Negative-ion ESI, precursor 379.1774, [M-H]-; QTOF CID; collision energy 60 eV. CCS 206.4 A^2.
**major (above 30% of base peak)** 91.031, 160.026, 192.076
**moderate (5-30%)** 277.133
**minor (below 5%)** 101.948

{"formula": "C21H24N4O3", "smiles": "C1CC1n1cccc1C(=O)Nc1c(C)cnn1Cc1ccc(OC)c(OC)c1"}
